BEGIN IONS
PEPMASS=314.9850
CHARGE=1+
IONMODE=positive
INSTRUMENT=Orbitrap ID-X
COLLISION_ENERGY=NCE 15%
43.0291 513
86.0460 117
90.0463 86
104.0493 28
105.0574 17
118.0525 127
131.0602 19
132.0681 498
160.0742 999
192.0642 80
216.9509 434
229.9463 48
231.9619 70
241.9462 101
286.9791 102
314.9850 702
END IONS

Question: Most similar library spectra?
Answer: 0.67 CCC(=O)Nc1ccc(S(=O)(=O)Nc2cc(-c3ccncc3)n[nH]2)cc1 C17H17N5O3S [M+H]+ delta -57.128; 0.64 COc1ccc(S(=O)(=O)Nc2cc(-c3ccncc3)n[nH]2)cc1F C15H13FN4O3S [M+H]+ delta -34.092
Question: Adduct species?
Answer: [M+H]+
Question: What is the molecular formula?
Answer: C8H7IN6
Question: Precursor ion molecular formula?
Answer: C8H8IN6+
Question: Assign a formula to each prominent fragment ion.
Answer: 231.9619 C7H7IN+, 229.9463 C7H5IN+, 86.0460 CH4N5+
Question: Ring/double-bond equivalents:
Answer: 8
Question: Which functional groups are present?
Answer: benzene ring
Question: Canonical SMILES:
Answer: Nc1nnnn1N=Cc1cccc(I)c1
